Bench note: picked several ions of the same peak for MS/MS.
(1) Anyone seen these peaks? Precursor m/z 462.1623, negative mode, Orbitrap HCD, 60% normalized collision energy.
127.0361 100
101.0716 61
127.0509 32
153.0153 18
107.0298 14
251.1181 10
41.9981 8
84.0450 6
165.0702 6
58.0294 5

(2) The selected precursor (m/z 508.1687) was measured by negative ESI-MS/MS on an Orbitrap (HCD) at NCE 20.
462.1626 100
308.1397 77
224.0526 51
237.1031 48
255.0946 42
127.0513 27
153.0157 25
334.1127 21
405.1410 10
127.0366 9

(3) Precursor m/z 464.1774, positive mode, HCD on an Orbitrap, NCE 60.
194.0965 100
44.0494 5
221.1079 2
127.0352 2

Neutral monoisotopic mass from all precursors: 463.1696 from 462.1623 as [M-H]-; 463.1705 from 508.1687 as [M+HCOO]-; 463.1701 from 464.1774 as [M+H]+.
Chemical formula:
C26H23F2N3O3
Assign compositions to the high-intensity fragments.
from the [M+HCOO]- precursor, 462.1626 C26H22F2N3O3-; 308.1397 C18H18N3O2-; 255.0946 C12H13F2N2O2-; 237.1031 C15H13N2O-; 224.0526 C11H8F2NO2-
Molecular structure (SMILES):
Fc1cc(F)cc(CC(=O)NC(C)C(=O)NC2C(=O)N(C)c3ccccc3-c3ccccc32)c1
